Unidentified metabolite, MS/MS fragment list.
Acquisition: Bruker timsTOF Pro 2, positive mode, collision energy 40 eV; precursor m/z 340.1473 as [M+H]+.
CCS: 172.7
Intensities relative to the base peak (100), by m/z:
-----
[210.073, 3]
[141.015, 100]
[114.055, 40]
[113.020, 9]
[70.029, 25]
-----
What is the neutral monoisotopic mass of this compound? 339.1394
The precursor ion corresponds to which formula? C16H20F2N3O3+
Determine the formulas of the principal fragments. 141.015 C7H3F2O+, 114.055 C5H8NO2+, 113.020 C6H3F2+, 70.029 C3H4NO+
The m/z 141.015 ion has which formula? C7H3F2O+
Lost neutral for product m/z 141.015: C9H17N3O2
Predicted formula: C16H19F2N3O3
Calc. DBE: 8
Structural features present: amide; urea; benzene ring; piperazine; morpholine; aryl fluoride
Title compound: 4-[4-(3,4-difluorobenzoyl)piperazine-1-carbonyl]morpholine
Connectivity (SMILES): O=C(c1ccc(F)c(F)c1)N1CCN(C(=O)N2CCOCC2)CC1
